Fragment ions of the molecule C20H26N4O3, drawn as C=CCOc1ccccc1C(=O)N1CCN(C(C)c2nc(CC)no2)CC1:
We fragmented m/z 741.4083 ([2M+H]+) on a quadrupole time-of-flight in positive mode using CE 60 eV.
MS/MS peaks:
ms2:
  69.0567: 4  # C4H7N+
  71.0726: 3  # C4H9N+
  115.0562: 3  # C9H7+
  117.0718: 3  # C9H9+
  133.0299: 6  # C8H5O2+
  133.0663: 5  # C9H9O+
  139.0884: 2  # C7H11N2O+
  161.0593: 65
  182.0963: 3
  232.1254: 3
  273.1606: 100
Collision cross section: 275.9
